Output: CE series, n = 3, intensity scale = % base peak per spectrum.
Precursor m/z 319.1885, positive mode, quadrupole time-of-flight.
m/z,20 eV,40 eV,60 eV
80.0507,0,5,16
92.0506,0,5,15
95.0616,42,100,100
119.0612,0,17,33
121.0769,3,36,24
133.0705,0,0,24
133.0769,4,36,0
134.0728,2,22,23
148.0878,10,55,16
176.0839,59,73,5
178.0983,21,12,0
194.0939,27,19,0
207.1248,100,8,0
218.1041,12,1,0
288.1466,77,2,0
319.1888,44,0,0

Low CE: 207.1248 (C10H15N4O+) most intense. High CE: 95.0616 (C5H7N2+) most intense.
Adduct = [M+H]+
Fragments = 288.1466 C14H18N5O2+; 218.1041 C10H12N5O+; 207.1248 C10H15N4O+; 194.0939 C9H12N3O2+; 178.0983 C9H12N3O+; 176.0839 C9H10N3O+; 148.0878 C8H10N3+; 134.0728 C7H8N3+
Formula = C15H22N6O2
Smiles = CC(C)c1nc(CNC2CC(=O)N(C)C2c2ccnn2C)no1
